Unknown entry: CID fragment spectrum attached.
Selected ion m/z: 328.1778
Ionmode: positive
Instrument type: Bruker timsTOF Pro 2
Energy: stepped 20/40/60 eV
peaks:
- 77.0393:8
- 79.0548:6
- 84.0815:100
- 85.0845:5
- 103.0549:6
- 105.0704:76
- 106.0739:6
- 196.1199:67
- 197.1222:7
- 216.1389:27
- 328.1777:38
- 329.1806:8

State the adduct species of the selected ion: [M+H]+
So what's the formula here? C17H21N5O2
Can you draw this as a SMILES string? Cc1ccccc1CC(=O)N1CCCC(n2cnc(C(N)=O)n2)C1
